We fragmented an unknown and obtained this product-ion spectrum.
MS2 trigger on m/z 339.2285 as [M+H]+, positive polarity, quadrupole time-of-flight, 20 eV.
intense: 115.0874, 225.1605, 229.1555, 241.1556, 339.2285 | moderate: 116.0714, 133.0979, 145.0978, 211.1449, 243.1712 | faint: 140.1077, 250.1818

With [M+H]+ as the ion type, we get M = 339.2285 - 1.0073 = 338.2212.
24 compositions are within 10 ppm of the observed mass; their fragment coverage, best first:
C18H30N2O4 +2.0 ppm, 100%
C14H26N8O2 +9.9 ppm, 99%
C11H27FN8O3 +6.5 ppm, 98%
C11H30N8O2S -0.1 ppm, 84%
Fragment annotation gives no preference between C18H30N2O4 and C14H26N8O2; C18H30N2O4 is the formula (+2.0 ppm, RDBE 5).
Going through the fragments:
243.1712 C12H23N2O3+, loss of C6H8O
241.1556 C12H21N2O3+, loss of C6H10O
229.1555 C11H21N2O3+, loss of C7H10O
225.1605 C12H21N2O2+, loss of C6H10O2
145.0978 C6H13N2O2+, loss of C12H18O2
116.0714 C5H10NO2+, loss of C13H21NO2
115.0874 C5H11N2O+, loss of C13H20O3
Fragment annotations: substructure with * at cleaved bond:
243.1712 *N1CCN(C(=O)COC)C2(CCOCC2)CC1
241.1556 *N1CCN(C(=O)COC)C2(CCOCC2)CC1
116.0714 *CCN(*)C(=O)COC
Match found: C18H30N2O4 / COCC(=O)N1CCN(C(=O)C2CC(C)C2)CCC12CCOCC2
Without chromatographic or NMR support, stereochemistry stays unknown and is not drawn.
